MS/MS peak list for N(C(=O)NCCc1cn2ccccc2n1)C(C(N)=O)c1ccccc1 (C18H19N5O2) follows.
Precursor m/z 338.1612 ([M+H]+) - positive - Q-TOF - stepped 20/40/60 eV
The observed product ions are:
m/z	intensità	assegnazione
106.066	64	C7H8N+
132.069	127	C8H8N2+
145.077	325	C9H9N2+
162.103	76	C9H12N3+
188.083	1000	C10H10N3O+
Collision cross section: 178.1
